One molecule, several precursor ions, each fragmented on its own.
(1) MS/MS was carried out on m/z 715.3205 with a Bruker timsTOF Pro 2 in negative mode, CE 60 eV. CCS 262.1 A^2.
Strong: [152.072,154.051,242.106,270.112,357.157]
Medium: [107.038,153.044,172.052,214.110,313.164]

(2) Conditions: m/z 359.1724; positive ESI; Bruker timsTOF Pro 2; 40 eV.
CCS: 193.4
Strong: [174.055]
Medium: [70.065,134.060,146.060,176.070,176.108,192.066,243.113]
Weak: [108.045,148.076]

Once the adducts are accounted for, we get 358.1639 from 715.3205 as [2M-H]-; 358.1651 from 359.1724 as [M+H]+.
FORMULA: C18H22N4O4
FRAGMENTS: from the [M+H]+ precursor, 108.045 C6H6NO+; 70.065 C4H8N+
SMILES: Cc1c(C(=O)N2CCCC2C(=O)O)nnn1-c1ccc(OC(C)C)cc1
NAME: 1-{5-methyl-1-[4-(propan-2-yloxy)phenyl]-1H-1,2,3-triazole-4-carbonyl}pyrrolidine-2-carboxylic acid
